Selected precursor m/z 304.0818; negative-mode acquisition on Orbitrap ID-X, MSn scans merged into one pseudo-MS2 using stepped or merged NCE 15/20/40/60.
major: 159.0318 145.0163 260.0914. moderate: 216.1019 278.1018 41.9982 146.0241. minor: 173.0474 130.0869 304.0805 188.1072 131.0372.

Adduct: [M-H]-
Formula: C15H15NO6
Fragments: 260.0914 C14H14NO4-, 216.1019 C13H14NO2-, 173.0474 C10H7NO2-, 159.0318 C9H5NO2-, 146.0241 C8H4NO2-, 145.0163 C8H3NO2-, 41.9982 CNO-
Neutral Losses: CO2 (carbon dioxide) to 260.0914
Diagnostic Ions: 41.9982 = cyanate
Smiles: CC(C)CC(C(=O)O)N1C(=O)c2ccc(C(=O)O)cc2C1=O
